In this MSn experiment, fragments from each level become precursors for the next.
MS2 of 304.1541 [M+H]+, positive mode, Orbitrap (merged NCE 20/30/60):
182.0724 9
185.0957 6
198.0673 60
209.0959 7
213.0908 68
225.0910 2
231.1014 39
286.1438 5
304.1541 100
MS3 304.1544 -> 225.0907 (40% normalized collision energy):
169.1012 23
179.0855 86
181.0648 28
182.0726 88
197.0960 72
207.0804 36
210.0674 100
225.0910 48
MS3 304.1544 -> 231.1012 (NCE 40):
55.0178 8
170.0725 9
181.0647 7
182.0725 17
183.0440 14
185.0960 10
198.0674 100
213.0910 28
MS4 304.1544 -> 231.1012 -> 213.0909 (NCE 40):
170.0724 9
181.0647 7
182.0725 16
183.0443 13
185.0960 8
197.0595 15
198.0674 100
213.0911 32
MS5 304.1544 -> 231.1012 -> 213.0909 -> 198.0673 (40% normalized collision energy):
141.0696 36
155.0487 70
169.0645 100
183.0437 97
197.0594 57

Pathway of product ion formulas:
C17H22NO4+ -(C2H9NO2)-> C15H13O2+
C17H22NO4+ -(C3H7NO)-> C14H15O3+ -(H2O)-> C14H13O2+ -(CH3)-> C13H10O2+
Chemical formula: C17H21NO4. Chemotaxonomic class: Amaryllidaceae alkaloids. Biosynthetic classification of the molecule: Alkaloids / Tyrosine alkaloids. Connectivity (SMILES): COc1ccc2c3c1OC1CC(O)C=CC31CC[N+](C)([O-])C2. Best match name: Galanthamine N-Oxide. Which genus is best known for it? Lycoris.
